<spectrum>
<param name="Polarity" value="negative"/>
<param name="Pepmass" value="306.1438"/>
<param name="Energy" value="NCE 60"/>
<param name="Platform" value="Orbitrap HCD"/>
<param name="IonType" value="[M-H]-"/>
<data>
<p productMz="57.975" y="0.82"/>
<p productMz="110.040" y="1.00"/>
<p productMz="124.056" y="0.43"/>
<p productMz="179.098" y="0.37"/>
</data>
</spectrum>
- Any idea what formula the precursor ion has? C16H21FN3S-
- Write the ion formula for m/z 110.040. C6H5FN-
- Which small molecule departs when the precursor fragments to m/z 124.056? C9H14N2S
- Top-ranked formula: C16H22FN3S
- Anyone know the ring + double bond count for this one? 7
- What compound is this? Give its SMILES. Fc1ccc(N2CCN(C(=S)NC3CCCC3)CC2)cc1
